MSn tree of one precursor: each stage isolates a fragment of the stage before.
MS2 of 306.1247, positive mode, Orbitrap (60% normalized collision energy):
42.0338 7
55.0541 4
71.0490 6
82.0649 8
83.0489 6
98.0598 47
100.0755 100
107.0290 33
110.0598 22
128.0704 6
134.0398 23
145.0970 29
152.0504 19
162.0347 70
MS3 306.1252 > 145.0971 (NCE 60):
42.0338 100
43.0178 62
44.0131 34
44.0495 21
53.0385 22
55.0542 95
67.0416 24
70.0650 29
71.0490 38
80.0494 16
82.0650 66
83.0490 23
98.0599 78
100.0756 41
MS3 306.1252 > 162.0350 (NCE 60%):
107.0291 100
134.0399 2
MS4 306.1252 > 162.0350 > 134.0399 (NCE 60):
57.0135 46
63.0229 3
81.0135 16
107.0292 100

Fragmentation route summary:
C15H17FN3O3+ -(C9H4FNO)-> C6H13N2O2+
C15H17FN3O3+ -(C6H12N2O2)-> C9H5FNO+ -(CO)-> C8H5FN+
{"adduct": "[M+H]+", "formula": "C15H16FN3O3", "smiles": "NC(=O)C1(O)CCN(C(=O)c2cc3c(F)cccc3[nH]2)CC1"}
